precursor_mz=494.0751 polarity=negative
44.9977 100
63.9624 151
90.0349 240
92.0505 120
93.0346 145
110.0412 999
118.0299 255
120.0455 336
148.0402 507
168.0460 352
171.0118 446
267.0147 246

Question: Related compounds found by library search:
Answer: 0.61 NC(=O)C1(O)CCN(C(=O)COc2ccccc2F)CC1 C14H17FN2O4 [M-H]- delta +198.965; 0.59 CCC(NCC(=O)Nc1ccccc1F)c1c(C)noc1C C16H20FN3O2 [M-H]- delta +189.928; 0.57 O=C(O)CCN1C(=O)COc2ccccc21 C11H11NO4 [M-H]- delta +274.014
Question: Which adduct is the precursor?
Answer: [M+HCOO]-
Question: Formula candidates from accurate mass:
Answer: C15H19F4NO8S (+0.3 ppm), C21H20FNO5S2 (+0.5 ppm), C26H21Cl2NS (-0.6 ppm), C11H23Cl2F2N3O9 (-2.3 ppm); 163 CHNOPSFCl formulas within 5 ppm
Question: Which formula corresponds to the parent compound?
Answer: C21H20FNO5S2
Question: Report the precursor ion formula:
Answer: C22H21FNO7S2-
Question: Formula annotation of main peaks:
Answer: 171.0118 C7H7O3S-, 148.0402 C8H6NO2-, 120.0455 C7H6NO-
Question: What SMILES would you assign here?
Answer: c1cc(S(=O)(=O)C(CNC(=O)COc2ccccc2F)c2cccs2)ccc1OC
Question: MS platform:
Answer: Orbitrap ID-X, MSn scans merged into one pseudo-MS2
Question: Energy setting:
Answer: NCE 15/20/40/60 merged
